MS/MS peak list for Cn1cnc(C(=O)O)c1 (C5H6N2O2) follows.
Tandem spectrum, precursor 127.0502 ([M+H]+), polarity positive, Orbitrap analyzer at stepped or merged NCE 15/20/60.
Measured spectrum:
[127.050  100 | 109.039  13 | 81.044  7 | 68.013  3 | 54.034  14 | 52.018  3 | 42.034  7]
